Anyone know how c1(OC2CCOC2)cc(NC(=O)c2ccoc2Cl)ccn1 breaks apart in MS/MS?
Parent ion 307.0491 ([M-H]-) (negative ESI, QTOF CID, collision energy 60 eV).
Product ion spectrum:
BEGIN PEAKS
m/z 65.004, height 65.8
m/z 88.019, height 63.3
m/z 90.035, height 24.4
m/z 92.014, height 33.1
m/z 100.981, height 28.4
m/z 114.037, height 9.0
m/z 115.029, height 9.4
m/z 128.038, height 46.7
m/z 135.019, height 59.6
m/z 141.046, height 6.1
m/z 156.032, height 58.5
m/z 157.040, height 100.0
END PEAKS
